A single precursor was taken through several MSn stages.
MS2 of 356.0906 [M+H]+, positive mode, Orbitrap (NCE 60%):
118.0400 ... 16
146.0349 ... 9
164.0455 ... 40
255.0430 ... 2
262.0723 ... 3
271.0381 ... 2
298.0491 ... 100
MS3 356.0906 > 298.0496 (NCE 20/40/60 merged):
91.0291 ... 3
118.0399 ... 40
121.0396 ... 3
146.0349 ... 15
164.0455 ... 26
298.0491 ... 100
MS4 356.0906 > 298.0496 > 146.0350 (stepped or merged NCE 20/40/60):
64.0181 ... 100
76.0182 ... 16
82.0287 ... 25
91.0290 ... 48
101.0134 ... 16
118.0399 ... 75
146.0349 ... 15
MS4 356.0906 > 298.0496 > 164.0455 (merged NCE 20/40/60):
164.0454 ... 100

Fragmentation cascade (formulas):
C17H15ClN5O2+ -(C3H6O)-> C14H9ClN5O+
Formula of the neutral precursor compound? C17H14ClN5O2. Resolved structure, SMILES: O=c1c2cnc3nc(-c4ccc(Cl)cc4)nn3c2ccn1CCCO.
